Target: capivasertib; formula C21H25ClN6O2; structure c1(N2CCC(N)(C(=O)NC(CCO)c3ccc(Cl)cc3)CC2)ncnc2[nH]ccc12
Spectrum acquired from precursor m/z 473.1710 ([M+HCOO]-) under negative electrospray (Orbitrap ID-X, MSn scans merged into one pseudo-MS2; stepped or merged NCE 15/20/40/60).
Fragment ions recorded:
+ (up to 5%):
259.1304 [C12H15N6O-] / 216.1248 [C11H14N5-] / 91.0300 / 41.9982 [CNO-]
++ (5 to 30%):
145.0517 [C7H5N4-]
+++ (over 30%):
427.1640 [C21H24ClN6O2-] / 133.0517 [C6H5N4-]
